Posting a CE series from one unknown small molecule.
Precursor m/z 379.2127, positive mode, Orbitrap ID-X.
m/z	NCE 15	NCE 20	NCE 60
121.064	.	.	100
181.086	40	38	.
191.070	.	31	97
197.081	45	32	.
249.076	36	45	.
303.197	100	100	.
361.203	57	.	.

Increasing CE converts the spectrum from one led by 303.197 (C19H27O3+) to one led by 121.064 (C8H9O+).
adduct	[M+H]+
fragments	361.203 C21H29O5+, 303.197 C19H27O3+, 249.076 C13H13O5+, 197.081 C10H13O4+, 191.070 C11H11O3+, 181.086 C10H13O3+, 121.064 C8H9O+
formula	C21H30O6
smiles	CCCCCCCCCC(=CC1=C(C)C(=O)C(OC)=C(OC)C1=O)C(=O)O
